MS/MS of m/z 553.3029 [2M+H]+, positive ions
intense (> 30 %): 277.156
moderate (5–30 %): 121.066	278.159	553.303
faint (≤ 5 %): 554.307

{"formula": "C15H20N2O3", "fragments": "277.156 C15H21N2O3+; 121.066 C8H9O+", "smiles": "CC1(C(=O)N2CCCc3occc3C2)CCC(=O)NC1", "instrument": "Bruker timsTOF Pro 2", "collision_energy": "20 eV", "ccs": "228.3"}
